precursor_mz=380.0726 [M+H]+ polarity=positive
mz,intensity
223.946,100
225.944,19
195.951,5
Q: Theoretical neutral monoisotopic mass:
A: 379.0644
Q: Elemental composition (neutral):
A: C15H18BrN5O2
Q: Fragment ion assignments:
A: 223.946 C7H3BrN3O+, 195.951 C6H3BrN3+
Q: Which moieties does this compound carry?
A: amide; piperidine; pyrazole; pyrimidine; aryl bromide
Q: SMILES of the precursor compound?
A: c1nc2c(C(=O)N3CCC(CC(=O)NC)CC3)cnn2cc1Br
Q: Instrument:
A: Bruker timsTOF Pro 2
Q: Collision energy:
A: 40 eV
Q: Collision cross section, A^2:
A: 180.5
